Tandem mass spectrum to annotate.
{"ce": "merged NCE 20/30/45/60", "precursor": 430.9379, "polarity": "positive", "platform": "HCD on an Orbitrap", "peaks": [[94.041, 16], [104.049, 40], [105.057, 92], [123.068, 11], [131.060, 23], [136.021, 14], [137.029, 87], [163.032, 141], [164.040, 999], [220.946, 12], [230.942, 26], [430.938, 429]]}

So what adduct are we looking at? [M+H]+
What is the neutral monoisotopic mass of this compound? 429.9307
Identify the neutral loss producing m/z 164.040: C6H4IO2S
What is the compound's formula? C14H11IN2O2S2
Total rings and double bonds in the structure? 10
What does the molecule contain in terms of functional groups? aniline nitrogen; sulfonamide; benzene ring; thiazole
Can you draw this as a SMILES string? O=S(=O)(Nc1nc2c(C)cccc2s1)c1ccc(I)cc1
